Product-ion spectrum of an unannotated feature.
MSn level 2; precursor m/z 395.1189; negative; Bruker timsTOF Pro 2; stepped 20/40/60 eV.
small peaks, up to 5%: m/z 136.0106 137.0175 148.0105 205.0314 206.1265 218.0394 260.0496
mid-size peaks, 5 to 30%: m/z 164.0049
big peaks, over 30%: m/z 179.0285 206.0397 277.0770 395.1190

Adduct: [M-H]-
Formula: C20H20N4O3S
Groups: amide, benzene ring, thiazole
Smiles: CC(=O)Nc1ccc2nc(NC(=O)CCNC(=O)Cc3ccccc3)sc2c1
